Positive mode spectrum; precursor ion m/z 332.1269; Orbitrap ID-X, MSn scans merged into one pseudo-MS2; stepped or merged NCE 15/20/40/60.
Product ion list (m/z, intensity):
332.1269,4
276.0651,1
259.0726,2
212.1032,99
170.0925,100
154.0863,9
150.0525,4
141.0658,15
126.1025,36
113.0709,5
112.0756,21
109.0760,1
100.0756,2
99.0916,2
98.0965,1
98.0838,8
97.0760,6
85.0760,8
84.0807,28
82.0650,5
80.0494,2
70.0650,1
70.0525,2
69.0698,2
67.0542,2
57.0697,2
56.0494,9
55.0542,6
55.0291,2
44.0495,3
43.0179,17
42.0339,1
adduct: [M+H]+
formula: C13H21N3O5S
fragments: 212.1032 C9H14N3O3+, 170.0925 C7H12N3O2+, 141.0658 C6H9N2O2+, 126.1025 C6H12N3+, 112.0756 C6H10NO+, 84.0807 C5H10N+, 56.0494 C3H6N+, 43.0179 C2H3O+
diagnostic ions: 84.0807 = tetrahydropyridinium (piperidine type)
smiles: CC(C)(C)S(=O)(=O)CC(=O)N1CCCC(c2n[nH]c(=O)o2)C1
